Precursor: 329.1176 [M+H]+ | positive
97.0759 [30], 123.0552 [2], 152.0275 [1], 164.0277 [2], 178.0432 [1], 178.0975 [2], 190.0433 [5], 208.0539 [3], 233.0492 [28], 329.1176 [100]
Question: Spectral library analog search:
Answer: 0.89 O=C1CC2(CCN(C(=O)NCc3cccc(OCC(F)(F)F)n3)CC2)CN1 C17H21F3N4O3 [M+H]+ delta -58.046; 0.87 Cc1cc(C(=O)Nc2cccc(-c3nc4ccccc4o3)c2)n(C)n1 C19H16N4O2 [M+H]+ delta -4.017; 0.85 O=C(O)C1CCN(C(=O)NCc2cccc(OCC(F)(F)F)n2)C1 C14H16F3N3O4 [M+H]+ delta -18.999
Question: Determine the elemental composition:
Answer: C15H16N6OS
Question: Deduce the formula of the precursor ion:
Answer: C15H17N6OS+
Question: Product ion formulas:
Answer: 233.0492 C10H9N4OS+, 190.0433 C9H8N3S+, 97.0759 C5H9N2+
Question: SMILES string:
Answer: Cc1cc(C(=O)NC2CN(c3ncnc4ccsc34)C2)n(C)n1
Question: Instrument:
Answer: Orbitrap ID-X
Question: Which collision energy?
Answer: 20% (normalized)
